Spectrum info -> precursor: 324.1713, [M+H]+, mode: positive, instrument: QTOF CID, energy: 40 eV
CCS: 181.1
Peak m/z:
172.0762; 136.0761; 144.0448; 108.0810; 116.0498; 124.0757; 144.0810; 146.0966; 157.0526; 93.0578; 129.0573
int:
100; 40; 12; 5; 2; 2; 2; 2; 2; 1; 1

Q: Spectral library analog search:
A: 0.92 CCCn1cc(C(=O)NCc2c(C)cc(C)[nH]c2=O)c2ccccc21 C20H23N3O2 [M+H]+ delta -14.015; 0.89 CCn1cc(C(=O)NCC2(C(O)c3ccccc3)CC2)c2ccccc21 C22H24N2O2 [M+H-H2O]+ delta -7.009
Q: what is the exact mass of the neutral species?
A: 323.1634
Q: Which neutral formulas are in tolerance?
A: C19H21N3O2 (+2.0 ppm), C11H25N5O4S (+4.0 ppm), C14H19F2N7 (-9.2 ppm); 28 CHNOPSFCl formulas within 10 ppm
Q: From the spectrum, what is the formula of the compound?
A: C19H21N3O2
Q: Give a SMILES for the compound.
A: CCn1cc(C(=O)NCc2c(C)cc(C)[nH]c2=O)c2ccccc21
